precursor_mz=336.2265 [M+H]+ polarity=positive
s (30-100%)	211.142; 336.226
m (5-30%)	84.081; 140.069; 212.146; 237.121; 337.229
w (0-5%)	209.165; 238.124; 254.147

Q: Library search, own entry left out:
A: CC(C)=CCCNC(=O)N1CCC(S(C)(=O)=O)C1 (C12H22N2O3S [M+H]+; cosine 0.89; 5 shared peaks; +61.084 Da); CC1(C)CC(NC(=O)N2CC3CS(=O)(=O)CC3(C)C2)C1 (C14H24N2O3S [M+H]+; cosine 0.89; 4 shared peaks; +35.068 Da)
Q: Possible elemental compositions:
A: C18H32ClF2N (+0.3 ppm), C16H28F3N3O (+2.3 ppm), C13H30ClN7O (-2.4 ppm), C14H25N9O (+3.0 ppm), C15H30FN3O4 (-8.4 ppm); 16 CHNOPSFCl formulas within 10 ppm
Q: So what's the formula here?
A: C16H28F3N3O
Q: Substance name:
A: N-cyclohexyl-3-{[ethyl(2,2,2-trifluoroethyl)amino]methyl}pyrrolidine-1-carboxamide
Q: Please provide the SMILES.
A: CCN(CC1CCN(C(=O)NC2CCCCC2)C1)CC(F)(F)F
Q: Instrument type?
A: Bruker timsTOF Pro 2
Q: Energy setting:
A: 20 eV
Q: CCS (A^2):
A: 175.7
